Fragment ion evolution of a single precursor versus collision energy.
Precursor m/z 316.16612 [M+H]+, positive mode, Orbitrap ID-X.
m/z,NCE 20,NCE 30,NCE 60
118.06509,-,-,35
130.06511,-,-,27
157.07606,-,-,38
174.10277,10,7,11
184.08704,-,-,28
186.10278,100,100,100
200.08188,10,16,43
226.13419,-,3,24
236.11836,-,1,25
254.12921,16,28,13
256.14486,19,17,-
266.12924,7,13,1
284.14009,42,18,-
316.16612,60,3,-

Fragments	284.14009 C16H18N3O2+; 266.12924 C16H16N3O+; 256.14486 C15H18N3O+; 254.12921 C15H16N3O+; 236.11836 C15H14N3+; 226.13419 C14H16N3+; 200.08188 C11H10N3O+; 186.10278 C11H12N3+
Formula	C17H21N3O3
Smiles	COC1(C(=O)Nc2cc(C)n(-c3ccccc3)n2)CCOCC1
